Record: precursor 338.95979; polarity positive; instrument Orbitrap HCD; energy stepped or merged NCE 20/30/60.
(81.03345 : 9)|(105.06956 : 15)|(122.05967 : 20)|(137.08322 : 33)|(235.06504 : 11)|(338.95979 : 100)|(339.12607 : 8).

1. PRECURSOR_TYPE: [M+Na]+
2. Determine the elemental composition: C10H9IN2O2
3. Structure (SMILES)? CCOC(=O)c1cn2cc(I)ccc2n1
